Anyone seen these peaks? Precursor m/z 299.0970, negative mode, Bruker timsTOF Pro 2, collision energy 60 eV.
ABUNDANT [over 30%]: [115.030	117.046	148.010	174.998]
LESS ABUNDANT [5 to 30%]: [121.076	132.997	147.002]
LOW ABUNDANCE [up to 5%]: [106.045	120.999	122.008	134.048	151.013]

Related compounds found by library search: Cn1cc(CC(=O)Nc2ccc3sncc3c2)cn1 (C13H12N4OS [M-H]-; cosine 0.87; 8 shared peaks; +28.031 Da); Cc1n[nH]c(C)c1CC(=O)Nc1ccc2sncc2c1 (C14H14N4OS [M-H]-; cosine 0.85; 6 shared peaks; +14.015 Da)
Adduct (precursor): [M-H]-
exact_mass_neutral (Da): 300.1045
Top-ranked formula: C15H16N4OS
Q: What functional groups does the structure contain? amide; benzene ring; pyrazole
Which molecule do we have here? N-(1,2-benzothiazol-5-yl)-2-(3,5-dimethyl-1H-pyrazol-4-yl)propanamide
Candidate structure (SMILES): CC(C(=O)Nc1ccc2sncc2c1)c1c(C)n[nH]c1C
